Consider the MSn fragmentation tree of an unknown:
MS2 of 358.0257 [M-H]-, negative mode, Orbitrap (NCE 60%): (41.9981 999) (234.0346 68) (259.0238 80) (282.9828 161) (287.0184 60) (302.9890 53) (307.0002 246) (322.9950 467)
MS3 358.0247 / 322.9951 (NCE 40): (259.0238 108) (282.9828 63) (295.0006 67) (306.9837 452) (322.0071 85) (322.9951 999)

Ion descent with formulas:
C16H9ClF4NO2-, minus CH4F gives C15H5ClF3NO2-
{"formula": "C16H10ClF4NO2", "name": "Flindokalner", "smiles": "COc1ccc(Cl)cc1C1(F)C(=O)Nc2cc(C(F)(F)F)ccc21"}
